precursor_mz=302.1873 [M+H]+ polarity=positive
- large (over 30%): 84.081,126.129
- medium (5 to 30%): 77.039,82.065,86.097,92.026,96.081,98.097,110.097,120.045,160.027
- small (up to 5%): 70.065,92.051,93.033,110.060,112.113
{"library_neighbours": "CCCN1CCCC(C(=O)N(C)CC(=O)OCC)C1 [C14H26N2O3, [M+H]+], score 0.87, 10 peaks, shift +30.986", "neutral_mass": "301.1790", "formula": "C17H23N3O2", "smiles": "CCCN1CCCC(c2nc(-c3ccccc3OC)no2)C1", "instrument": "Bruker timsTOF Pro 2", "collision_energy": "60 eV", "ccs": "181.4"}
